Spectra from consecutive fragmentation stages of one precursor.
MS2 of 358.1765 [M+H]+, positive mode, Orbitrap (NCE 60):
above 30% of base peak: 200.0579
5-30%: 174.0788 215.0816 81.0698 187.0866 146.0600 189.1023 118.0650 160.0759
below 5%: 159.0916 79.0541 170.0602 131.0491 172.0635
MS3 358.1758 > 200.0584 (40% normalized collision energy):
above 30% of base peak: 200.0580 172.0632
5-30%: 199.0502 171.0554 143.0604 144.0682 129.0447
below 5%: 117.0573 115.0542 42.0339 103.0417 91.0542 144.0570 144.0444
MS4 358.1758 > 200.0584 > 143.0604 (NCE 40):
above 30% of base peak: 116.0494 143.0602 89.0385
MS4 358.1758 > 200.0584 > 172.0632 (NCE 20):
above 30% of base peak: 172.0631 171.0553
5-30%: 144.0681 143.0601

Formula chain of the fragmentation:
C19H24N3O4+ -(C8H16NO2)-> C11H8N2O2+ -(C2HO2)-> C9H7N2+
C19H24N3O4+ -(C8H16NO2)-> C11H8N2O2+ -(CO)-> C10H8N2O+
Question: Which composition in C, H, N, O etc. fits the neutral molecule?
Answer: C19H23N3O4
Question: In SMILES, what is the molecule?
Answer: COc1ccccc1-c1nn(C)cc1C(=O)NC1CCC(C(=O)O)CC1
Question: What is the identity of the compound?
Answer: 4-[3-(2-methoxyphenyl)-1-methyl-1H-pyrazole-4-amido]cyclohexane-1-carboxylic acid
